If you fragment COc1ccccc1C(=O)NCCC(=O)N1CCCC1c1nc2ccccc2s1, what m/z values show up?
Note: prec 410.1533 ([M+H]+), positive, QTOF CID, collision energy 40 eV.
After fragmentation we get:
135.0443 (100, C8H7O2+), 136.0218 (9, C7H6NS+), 206.0814 (9, C11H12NO3+), 188.0533 (9, C11H10NS+), 164.0708 (6, C9H10NO2+), 70.0652 (4, C4H8N+), 259.0908 (3, C14H15N2OS+)
Ion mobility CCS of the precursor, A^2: 193.5
